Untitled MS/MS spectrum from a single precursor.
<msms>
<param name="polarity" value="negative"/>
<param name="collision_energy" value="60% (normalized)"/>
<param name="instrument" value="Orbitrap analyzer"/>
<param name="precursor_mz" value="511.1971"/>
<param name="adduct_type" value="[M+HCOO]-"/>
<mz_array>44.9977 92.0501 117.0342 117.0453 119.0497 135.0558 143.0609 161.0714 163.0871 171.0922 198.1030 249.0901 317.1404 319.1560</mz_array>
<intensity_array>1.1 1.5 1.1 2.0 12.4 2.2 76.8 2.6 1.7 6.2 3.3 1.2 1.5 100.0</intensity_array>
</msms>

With [M+HCOO]- as the ion type, we get M = 511.1971 - 44.9982 = 466.1989.
Within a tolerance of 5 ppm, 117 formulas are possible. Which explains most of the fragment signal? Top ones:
C21H23FN10O2 -0.1 ppm, 100%
C23H26F4N4O2 -0.6 ppm, 100%
C22H27N8O2P -1.2 ppm, 100%
C28H26N4O3 -3.4 ppm, 100%
Coverage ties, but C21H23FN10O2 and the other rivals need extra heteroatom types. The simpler C28H26N4O3 is right (-3.4 ppm; RDBE 18).
Key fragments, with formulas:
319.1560 C19H19N4O-, loss of C10H8O4
198.1030 C12H12N3-, loss of C17H15NO5
171.0922 C11H11N2-, loss of C18H16N2O5
143.0609 C9H7N2-, loss of C20H20N2O5
119.0497 C8H7O-, loss of C21H20N4O4
Cleaved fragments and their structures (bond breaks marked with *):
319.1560 *Nc1cccc(C(=O)N2CCC(c3c[nH]c4ncccc34)CC2)c1
198.1030 *N1CCC(c2c[nH]c3ncccc23)CC1
119.0497 *C1Cc2ccccc2O1
ID: O=C(Nc1cccc(C(=O)N2CCC(c3c[nH]c4ncccc34)CC2)c1)C1Cc2ccccc2O1  FORMULA: C28H26N4O3
